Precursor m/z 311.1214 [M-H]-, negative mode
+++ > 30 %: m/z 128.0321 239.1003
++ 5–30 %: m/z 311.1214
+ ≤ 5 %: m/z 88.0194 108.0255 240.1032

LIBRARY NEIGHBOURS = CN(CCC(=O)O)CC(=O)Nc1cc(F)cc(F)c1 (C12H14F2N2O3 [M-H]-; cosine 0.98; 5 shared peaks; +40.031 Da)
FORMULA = C15H18F2N2O3
FRAGMENTS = 239.1003 C12H13F2N2O-, 128.0321 C6H4F2N-
SMILES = c1(F)cc(F)cc(NC(=O)C2CCCCN2CCC(=O)O)c1
INSTRUMENT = Bruker timsTOF Pro 2
COLLISION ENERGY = stepped 20/40/60 eV
CCS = 171.4
